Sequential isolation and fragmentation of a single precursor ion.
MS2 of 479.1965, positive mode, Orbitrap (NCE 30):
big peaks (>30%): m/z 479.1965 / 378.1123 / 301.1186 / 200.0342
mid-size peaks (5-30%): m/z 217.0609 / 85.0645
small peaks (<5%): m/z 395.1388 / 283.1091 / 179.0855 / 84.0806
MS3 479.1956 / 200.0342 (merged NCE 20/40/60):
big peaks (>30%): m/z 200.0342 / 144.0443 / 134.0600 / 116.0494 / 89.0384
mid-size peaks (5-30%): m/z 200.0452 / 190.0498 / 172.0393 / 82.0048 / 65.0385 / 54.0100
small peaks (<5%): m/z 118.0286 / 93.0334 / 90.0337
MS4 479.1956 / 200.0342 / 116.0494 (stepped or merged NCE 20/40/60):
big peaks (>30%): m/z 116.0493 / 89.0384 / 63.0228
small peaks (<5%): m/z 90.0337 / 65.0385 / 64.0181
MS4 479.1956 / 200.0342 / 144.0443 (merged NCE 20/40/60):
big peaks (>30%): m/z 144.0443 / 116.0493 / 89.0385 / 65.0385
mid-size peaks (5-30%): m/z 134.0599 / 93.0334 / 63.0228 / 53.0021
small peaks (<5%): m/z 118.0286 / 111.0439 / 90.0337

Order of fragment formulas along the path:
C30H27N2O4+, minus C19H21NO gives C11H6NO3+, minus C3O3 gives C8H6N+
C30H27N2O4+, minus C19H21NO gives C11H6NO3+, minus C2O2 gives C9H6NO+
adduct: [M+H]+
formula: C30H26N2O4
smiles: O=C(NCC1CCCO1)c1cccc(N2C(=O)C3C4c5ccccc5C(c5ccccc54)C3C2=O)c1
